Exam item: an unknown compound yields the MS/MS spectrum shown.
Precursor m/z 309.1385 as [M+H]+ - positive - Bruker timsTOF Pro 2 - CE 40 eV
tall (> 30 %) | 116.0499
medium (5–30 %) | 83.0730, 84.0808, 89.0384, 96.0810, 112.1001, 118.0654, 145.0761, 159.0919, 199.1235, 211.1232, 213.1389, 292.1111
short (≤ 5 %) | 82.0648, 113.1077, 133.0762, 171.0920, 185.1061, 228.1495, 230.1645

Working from [M+H]+: M = 309.1385 - 1.0073 = 308.1312 Da.
33 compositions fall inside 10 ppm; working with C14H20N4O2S (+1.7 ppm; RDBE 7).
The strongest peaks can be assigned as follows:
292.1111 C14H18N3O2S+, loss of ammonia (H3N)
213.1389 C14H17N2+, loss of H4N2O2S
211.1232 C14H15N2+, loss of H6N2O2S
199.1235 C13H15N2+, loss of CH6N2O2S
159.0919 C10H11N2+, loss of C4H10N2O2S
145.0761 C9H9N2+, loss of C5H12N2O2S
116.0499 C8H6N+, loss of C6H15N3O2S
Cleaved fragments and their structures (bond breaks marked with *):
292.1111 *S(=O)(=O)NCC1CCCN(Cc2ccccc2C#N)C1
213.1389 *CC1CCCN(Cc2ccccc2C#N)C1
211.1232 *CC1CCCN(Cc2ccccc2C#N)C1
199.1235 *C1CCCN(Cc2ccccc2C#N)C1
On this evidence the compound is N-({1-[(2-cyanophenyl)methyl]piperidin-3-yl}methyl)aminosulfonamide (C14H20N4O2S), SMILES N#Cc1ccccc1CN1CCCC(CNS(N)(=O)=O)C1.
The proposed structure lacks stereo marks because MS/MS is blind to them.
